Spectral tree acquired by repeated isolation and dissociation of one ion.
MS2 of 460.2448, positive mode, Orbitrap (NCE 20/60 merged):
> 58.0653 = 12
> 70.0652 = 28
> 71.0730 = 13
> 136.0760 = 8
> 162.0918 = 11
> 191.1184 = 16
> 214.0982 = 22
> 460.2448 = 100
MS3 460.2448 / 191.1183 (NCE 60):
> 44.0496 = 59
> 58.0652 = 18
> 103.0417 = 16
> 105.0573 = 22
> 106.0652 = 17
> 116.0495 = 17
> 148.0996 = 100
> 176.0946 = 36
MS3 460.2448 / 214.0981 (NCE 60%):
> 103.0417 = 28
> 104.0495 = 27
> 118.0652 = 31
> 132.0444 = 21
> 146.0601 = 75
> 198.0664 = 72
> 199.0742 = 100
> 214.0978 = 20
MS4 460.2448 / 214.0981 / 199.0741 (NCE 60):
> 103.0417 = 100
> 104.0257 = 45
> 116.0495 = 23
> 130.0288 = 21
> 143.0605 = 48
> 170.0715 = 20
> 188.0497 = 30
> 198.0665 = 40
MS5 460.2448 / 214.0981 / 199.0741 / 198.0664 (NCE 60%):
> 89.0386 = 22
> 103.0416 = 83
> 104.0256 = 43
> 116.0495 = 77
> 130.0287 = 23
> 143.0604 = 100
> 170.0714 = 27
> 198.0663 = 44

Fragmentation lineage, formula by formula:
C25H30N7O2+, minus C14H15N5O gives C11H15N2O+
adduct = [M+H]+
formula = C25H29N7O2
class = Piperazines
smiles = C1CN(C)CCN1c1ccc(Nc2ncc3c(n2)N(C)c2ccccc2C(=O)N3C)c(OC)c1
name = ERK5-IN-1
